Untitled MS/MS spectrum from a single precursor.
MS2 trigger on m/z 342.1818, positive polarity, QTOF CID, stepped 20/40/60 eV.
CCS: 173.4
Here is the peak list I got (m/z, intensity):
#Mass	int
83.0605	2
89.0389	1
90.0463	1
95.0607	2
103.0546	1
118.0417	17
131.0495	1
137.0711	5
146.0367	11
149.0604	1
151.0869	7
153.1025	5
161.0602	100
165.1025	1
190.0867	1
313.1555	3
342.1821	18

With [M+H]+ as the ion type, we get M = 342.1818 - 1.0073 = 341.1745.
40 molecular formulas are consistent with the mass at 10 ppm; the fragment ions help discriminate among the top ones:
C16H24FN3O4 -1.6 ppm, 98%
C19H23N3O3 +1.7 ppm, 100%
C14H24ClN7O +4.2 ppm, 98%
Equal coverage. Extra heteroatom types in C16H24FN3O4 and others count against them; C19H23N3O3 stands (+1.7 ppm, RDBE 10).
Main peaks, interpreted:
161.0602 C10H9O2+, loss of C9H15N3O
153.1025 C8H13N2O+, loss of C11H11NO2
151.0869 C8H11N2O+, loss of C11H13NO2
137.0711 C7H9N2O+, loss of C12H15NO2
Cleavage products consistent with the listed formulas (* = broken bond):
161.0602 *Cc1cc2cc(OC)ccc2o1
153.1025 *C1CCOC1c1ccnn1C
151.0869 *C1CCOC1c1ccnn1C
Everything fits COc1ccc2oc(CNCC3CCOC3c3ccnn3C)cc2c1, a C19H23N3O3 molecule.
